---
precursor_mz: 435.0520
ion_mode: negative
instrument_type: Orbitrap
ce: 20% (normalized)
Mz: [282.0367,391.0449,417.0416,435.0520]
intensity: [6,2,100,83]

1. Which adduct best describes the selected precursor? [M-H]-
2. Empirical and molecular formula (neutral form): C19H13BClF3N2O4
3. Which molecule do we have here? HSL-IN-1
4. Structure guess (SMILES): O=C(Nc1ccc(Cl)cc1B(O)O)c1ccc(Oc2ccc(C(F)(F)F)cc2)nc1
